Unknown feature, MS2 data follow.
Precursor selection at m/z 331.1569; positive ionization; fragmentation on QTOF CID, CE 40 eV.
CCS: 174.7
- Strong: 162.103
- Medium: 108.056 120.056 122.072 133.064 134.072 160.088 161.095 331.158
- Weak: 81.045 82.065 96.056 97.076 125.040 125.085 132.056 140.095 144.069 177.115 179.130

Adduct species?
[M+H]+
Which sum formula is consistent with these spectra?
C17H19FN4O2
Best-matching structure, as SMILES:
O=C(COc1ccc(F)cc1)NC1CCCN(c2cccnn2)C1
